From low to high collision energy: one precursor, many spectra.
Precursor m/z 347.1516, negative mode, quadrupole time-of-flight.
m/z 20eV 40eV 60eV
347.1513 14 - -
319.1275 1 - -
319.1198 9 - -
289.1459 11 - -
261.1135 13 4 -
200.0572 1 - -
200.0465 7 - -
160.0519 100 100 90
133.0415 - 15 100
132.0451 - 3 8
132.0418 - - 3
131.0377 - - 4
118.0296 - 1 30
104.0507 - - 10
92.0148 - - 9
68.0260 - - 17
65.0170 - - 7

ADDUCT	[M-H]-
FRAGMENTS	289.1459 C18H17N4-; 261.1135 C16H13N4-; 160.0519 C8H6N3O-; 118.0296 C7H4NO-; 68.0260 C2H2N3-
FORMULA	C20H20N4O2
SMILES	O=C(COc1cccc(-n2cncn2)c1)NC1(c2ccccc2)CCC1
